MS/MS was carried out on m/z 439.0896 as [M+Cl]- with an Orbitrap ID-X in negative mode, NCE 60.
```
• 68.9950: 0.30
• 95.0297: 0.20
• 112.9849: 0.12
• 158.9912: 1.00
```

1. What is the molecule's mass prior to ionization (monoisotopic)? 404.1206
2. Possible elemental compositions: C20H21FN2O4S (-1.0 ppm), C22H22ClFO4 (+2.8 ppm), C16H28F3O2PS2 (-4.6 ppm); 96 CHNOPSFCl formulas within 5 ppm
3. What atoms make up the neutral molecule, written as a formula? C20H21FN2O4S
4. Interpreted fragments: 95.0297 C6H4F-
5. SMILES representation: COCCCNC(=O)Cn1cc(S(=O)(=O)c2ccc(F)cc2)c2ccccc21
